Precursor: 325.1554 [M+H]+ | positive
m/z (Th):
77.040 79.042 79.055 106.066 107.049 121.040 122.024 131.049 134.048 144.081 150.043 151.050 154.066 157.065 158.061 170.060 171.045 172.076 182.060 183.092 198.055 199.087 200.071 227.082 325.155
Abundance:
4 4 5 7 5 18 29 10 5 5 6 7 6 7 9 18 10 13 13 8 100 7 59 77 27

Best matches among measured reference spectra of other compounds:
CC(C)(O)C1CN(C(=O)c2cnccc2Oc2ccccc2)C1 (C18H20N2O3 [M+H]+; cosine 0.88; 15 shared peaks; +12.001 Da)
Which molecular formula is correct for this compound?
C19H20N2O3
Fragment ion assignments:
227.082 C13H11N2O2+, 200.071 C12H10NO2+, 198.055 C12H8NO2+
Key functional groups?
amide; benzene ring; pyridine
Identify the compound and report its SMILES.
O=C(c1cnccc1Oc1ccccc1)N1CC(C2CCOC2)C1
MS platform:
Bruker timsTOF Pro 2
Energy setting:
40 eV
CCS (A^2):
181.8
